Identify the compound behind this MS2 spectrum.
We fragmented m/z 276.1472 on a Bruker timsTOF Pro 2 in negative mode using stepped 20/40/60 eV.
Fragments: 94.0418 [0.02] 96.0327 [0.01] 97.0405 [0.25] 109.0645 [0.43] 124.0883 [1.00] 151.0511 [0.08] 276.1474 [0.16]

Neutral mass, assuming [M-H]-: 276.1472 + 1.0073 = 277.1545 Da.
Of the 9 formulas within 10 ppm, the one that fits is C13H19N5O2 (+2.2 ppm, RDBE 7).
Assigned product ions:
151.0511 C7H7N2O2-, loss of C6H11N3
124.0883 C6H10N3-, loss of C7H8N2O2
97.0405 C4H5N2O-, loss of C9H13N3O
Taken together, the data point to CCc1nc(CC)n(CCC(=O)Nc2cc(C)on2)n1 (C13H19N5O2).
